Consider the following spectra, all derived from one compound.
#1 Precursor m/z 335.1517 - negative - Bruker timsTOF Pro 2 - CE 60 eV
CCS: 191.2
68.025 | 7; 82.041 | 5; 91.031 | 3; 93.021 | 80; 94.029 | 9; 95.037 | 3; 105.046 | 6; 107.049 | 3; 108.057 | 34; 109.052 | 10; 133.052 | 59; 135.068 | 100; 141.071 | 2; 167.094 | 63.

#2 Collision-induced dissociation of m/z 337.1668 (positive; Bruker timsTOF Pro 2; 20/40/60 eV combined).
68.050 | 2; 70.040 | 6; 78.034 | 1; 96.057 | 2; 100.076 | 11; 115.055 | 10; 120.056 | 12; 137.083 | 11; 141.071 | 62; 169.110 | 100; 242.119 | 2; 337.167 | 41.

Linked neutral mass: 336.1590 from 335.1517 as [M-H]-; 336.1595 from 337.1668 as [M+H]+
{"formula": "C19H20N4O2", "fragments": "from the [M-H]- precursor, 167.094 C7H11N4O-, 135.068 C6H7N4-, 133.052 C6H5N4-, 108.057 C5H6N3-, 93.021 C3HN4-", "smiles": "COC1CC(c2ncn[nH]2)N(C(=O)Cc2cccc3ccccc23)C1", "name": "1-[(2S,4R)-4-methoxy-2-(1H-1,2,4-triazol-5-yl)pyrrolidin-1-yl]-2-(naphthalen-1-yl)ethan-1-one"}
